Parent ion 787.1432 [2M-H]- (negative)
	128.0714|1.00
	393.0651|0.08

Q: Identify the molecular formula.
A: C18H19ClN2O4S
Q: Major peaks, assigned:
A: 128.0714 C6H10NO2-
Q: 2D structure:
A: O=C(O)C1CCCN(C(=O)Cc2csc(COc3ccc(Cl)cc3)n2)C1
Q: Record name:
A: 1-(2-{2-[(4-chlorophenoxy)methyl]-1,3-thiazol-4-yl}acetyl)piperidine-3-carboxylic acid
Q: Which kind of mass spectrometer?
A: Bruker timsTOF Pro 2
Q: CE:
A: 60 eV
Q: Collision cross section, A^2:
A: 266.1
